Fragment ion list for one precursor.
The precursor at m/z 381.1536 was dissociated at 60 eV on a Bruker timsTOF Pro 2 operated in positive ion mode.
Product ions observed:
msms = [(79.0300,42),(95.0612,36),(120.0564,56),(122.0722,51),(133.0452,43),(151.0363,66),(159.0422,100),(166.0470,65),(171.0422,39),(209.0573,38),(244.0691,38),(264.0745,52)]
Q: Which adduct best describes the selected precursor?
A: [M+H]+
Q: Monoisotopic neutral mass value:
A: 380.1460
Q: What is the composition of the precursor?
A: C18H20F3N4O2+
Q: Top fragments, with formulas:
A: 264.0745 C13H9F3N3+, 171.0422 C9H6F3+, 159.0422 C8H6F3+, 133.0452 C9H6F+
Q: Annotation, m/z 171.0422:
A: C9H6F3+
Q: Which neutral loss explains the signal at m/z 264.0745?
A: C5H11NO2
Q: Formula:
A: C18H19F3N4O2
Q: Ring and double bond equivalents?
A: 10
Q: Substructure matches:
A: amide, aniline nitrogen, benzene ring, morpholine, trifluoromethyl
Q: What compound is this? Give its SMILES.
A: CCNC(=O)c1ccc(N2CCOC(c3cccc(C(F)(F)F)c3)C2)nn1
